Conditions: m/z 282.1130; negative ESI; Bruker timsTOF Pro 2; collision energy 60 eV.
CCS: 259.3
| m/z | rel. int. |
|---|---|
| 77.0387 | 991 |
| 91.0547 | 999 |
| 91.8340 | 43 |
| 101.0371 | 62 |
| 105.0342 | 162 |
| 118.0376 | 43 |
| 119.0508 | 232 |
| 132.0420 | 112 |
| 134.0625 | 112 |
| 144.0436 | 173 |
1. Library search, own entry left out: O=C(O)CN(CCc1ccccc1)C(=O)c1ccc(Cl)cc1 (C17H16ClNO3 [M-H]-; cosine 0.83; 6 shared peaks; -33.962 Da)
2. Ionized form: [M-H]-
3. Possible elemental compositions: C15H19F2NS (-1.2 ppm), C17H17NO3 (-2.0 ppm), C12H17F4NO2 (+2.6 ppm), C9H19ClFN5O2 (-3.0 ppm), C9H18FN3O6 (+8.2 ppm); 24 CHNOPSFCl formulas within 10 ppm
4. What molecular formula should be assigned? C17H17NO3
5. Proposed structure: O=C(O)CN(CCc1ccccc1)C(=O)c1ccccc1
